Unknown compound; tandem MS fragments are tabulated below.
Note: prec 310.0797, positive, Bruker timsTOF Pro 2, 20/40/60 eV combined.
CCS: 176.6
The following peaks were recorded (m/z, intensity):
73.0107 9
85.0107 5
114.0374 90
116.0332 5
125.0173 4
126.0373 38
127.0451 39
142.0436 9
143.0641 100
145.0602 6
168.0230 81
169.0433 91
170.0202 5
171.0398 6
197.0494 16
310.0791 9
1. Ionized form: [M+H]+
2. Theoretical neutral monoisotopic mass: 309.0718
3. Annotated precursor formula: C12H16N5OS2+
4. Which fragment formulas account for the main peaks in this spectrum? 197.0494 C7H9N4OS+, 169.0433 C7H9N2OS+, 168.0230 C6H6N3OS+, 143.0641 C6H11N2S+, 142.0436 C5H8N3S+, 127.0451 C6H9NS+, 126.0373 C6H8NS+, 114.0374 C5H8NS+
5. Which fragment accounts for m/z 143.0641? C6H11N2S+
6. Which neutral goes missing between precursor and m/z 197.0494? C5H7NS
7. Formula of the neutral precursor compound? C12H15N5OS2
8. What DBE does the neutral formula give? 8
9. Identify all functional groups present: urea; thiazole
10. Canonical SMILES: Cc1nc(C)c(CNC(=O)Nc2nnc(C3CC3)s2)s1
